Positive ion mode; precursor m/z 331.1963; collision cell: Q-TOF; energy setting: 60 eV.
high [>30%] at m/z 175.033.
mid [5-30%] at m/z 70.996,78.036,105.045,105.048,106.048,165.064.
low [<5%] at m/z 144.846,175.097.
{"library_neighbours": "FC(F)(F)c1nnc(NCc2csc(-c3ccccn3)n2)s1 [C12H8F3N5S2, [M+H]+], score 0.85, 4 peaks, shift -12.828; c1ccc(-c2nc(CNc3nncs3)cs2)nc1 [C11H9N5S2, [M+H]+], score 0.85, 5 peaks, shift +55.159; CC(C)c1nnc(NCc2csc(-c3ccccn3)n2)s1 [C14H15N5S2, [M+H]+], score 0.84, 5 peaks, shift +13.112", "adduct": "[M+H]+", "formula": "C18H26N4S", "precursor_ion": "C18H27N4S+", "smiles": "CC1(C)CC(NCc2csc(-c3ccccn3)n2)CC(C)(C)N1"}
